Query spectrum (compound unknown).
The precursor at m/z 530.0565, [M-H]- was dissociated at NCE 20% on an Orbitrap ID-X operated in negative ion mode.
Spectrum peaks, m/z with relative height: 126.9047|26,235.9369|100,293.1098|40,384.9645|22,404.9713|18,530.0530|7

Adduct [M-H]- -> M = 530.0565 + 1.0073 = 531.0638 Da
Allowing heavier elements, C21H21F3IN3O2 fits at +1.3 ppm (RDBE 11).
Interpreting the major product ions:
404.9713 C14H9F3IN2O-, loss of C7H11NO
235.9369 C6H4FIN-, loss of C15H16F2N2O2
126.9047 I-, loss of C21H20F3N3O2; iodide
Conclusion: Cobimetinib, C21H21F3IN3O2, O=C(c1ccc(F)c(F)c1Nc1ccc(I)cc1F)N1CC(O)(C2CCCCN2)C1.
